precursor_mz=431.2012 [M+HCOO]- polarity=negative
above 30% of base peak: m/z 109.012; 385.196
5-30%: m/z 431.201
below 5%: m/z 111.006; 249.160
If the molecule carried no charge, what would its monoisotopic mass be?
386.2028
Formula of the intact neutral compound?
C22H30N2O2S
What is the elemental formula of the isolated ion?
C23H31N2O4S-
What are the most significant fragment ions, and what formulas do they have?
385.196 C22H29N2O2S-; 109.012 C6H5S-
Any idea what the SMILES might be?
O=C(CCNC(=O)C12CC3CC(CC(C3)C1)C2)NCCSc1ccccc1
Instrument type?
Bruker timsTOF Pro 2
Which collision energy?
20/40/60 eV combined
Collision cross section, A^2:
205.6
